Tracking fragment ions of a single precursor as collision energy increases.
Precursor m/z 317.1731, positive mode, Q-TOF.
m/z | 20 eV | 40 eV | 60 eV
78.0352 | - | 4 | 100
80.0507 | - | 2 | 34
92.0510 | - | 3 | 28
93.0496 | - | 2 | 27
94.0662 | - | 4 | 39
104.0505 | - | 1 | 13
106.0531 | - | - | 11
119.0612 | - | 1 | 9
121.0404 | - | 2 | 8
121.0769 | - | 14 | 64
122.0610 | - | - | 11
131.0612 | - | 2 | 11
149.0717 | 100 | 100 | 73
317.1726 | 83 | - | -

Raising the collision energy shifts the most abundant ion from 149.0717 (C8H9N2O+) to 78.0352 (C5H4N+).
ADDUCT	[M+H]+
FRAGMENTS	149.0717 C8H9N2O+; 131.0612 C8H7N2+; 121.0769 C7H9N2+; 106.0531 C6H6N2+; 104.0505 C7H6N+; 92.0510 C6H6N+; 80.0507 C5H6N+; 78.0352 C5H4N+
FORMULA	C15H20N6O2
SMILES	CN(C)c1ncccc1C(=O)NCC1CCC(c2ncn[nH]2)O1
